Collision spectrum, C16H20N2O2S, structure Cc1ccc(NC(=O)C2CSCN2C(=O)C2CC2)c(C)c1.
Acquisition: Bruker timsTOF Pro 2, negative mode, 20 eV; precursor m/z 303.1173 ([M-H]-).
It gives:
206.0647:100[C11H12NOS-] 303.1179:52[C16H19N2O2S-] 188.1084:20[C12H14NO-] 110.0610:18[C6H8NO-] 124.0403:8[C6H6NO2-] 128.0172:6[C5H6NOS-] 101.0061:4[C4H5OS-] 208.0613:4
CCS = 175.0
